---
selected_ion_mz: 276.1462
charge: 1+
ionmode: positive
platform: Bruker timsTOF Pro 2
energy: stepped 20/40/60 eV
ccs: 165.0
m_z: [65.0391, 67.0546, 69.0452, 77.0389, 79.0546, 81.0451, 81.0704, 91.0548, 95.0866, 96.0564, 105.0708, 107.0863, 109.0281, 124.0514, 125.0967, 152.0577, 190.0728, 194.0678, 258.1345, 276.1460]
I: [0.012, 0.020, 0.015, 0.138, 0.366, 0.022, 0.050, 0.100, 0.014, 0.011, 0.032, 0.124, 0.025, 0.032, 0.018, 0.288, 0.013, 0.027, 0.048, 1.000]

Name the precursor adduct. [M+H]+
Write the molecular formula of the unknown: C13H17N5O2
Annotation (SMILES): c12nnn(C)c1ncn(CC1CCC3(CCC3)O1)c2=O
